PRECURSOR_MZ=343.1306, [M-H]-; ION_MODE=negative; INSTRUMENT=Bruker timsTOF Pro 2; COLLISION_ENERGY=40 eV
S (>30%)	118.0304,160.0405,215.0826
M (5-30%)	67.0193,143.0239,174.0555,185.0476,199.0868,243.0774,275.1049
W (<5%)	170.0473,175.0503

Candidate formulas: C12H26Cl2N4O3 (-0.9 ppm), C18H20N2O5 (+1.9 ppm), C10H24N4O7S (+3.8 ppm), C15H30ClFOS2 (-9.3 ppm), C14H21F5N2S (+9.6 ppm); 70 CHNOPSFCl formulas within 10 ppm. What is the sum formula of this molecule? C18H20N2O5. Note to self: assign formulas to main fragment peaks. 215.0826 C12H11N2O2-, 174.0555 C10H8NO2-, 118.0304 C7H4NO-. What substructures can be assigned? ester; amide; methoxy; benzene ring; furan. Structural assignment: CCC(C)(NC(=O)c1cccc(NC(=O)c2ccco2)c1)C(=O)OC.
